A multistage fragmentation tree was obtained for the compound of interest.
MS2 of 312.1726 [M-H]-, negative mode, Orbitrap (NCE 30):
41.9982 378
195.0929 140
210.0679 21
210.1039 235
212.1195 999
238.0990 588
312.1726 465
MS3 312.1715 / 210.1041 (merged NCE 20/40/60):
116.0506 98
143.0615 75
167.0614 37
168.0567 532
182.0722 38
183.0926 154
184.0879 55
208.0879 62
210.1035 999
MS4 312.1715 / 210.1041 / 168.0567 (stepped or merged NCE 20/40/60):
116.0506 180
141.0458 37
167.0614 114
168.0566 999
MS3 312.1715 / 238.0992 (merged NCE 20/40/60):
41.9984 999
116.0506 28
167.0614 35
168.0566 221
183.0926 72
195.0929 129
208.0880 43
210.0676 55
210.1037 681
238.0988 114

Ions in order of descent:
C18H22N3O2-, minus C5H10O2 gives C13H12N3-, minus C3H6 gives C10H6N3-
C18H22N3O2-, minus C4H10O gives C14H12N3O-
{"formula": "C18H23N3O2", "smiles": "C1(c2ncc(-c3ccccc3)[nH]2)CCCN1C(=O)OC(C)(C)C"}
